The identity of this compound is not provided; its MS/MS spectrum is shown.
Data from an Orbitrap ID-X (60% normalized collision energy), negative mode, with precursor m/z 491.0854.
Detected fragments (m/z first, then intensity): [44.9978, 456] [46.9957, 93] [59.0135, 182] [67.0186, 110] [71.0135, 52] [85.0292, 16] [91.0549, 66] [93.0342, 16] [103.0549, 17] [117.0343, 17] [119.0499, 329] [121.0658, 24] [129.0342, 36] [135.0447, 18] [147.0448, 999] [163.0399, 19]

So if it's [M+HCOO]-, the molecule itself is 491.0854 - 44.9982 = 446.0872 Da.
Considering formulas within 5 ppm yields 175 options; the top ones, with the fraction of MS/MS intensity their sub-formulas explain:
C23H18N4O2S2 +0.2 ppm, 100%
C21H12F2N8S -0.4 ppm, 100%
C18H22O11S -2.4 ppm, 100%
Fragment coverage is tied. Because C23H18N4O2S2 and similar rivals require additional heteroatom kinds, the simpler C18H22O11S is chosen (-2.4 ppm; RDBE 8).
Identify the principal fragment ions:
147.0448 C9H7O2-, loss of C10H16O11S
119.0499 C8H7O-, loss of C11H16O12S
67.0186 C4H3O-, loss of C15H20O12S
59.0135 C2H3O2-, loss of C17H20O11S; acetate or sugar cross-ring ion
44.9978 CHO2-, loss of C18H22O11S
Solution: Paederoside (C18H22O11S), SMILES CSC(=O)OCC1=CC2OC(=O)C3=COC(OC4OC(CO)C(O)C(O)C4O)C1C32.
